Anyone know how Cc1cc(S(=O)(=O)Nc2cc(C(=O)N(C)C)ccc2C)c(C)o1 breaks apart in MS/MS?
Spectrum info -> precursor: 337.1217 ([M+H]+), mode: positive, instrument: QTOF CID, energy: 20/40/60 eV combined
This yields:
72.0450: 14
77.0391: 4
78.0465: 3
79.0546: 3
95.0496: 7
104.0500: 20
105.0577: 59
106.0652: 29
133.0527: 26
143.0165: 4
149.1074: 3
160.0762: 2
177.1028: 6
178.1104: 23
228.1022: 4
292.0643: 21
337.1222: 100
CCS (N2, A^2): 180.6
